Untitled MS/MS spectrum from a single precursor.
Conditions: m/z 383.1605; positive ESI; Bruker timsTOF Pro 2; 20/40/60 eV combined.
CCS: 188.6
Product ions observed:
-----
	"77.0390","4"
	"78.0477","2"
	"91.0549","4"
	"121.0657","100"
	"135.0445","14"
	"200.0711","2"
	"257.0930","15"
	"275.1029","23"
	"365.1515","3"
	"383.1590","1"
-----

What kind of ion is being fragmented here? [M+H]+
Candidate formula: C21H22N2O5
Write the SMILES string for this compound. COc1ccc(CN2CC(C(=O)NCc3cccc(C(=O)O)c3)CC2=O)cc1
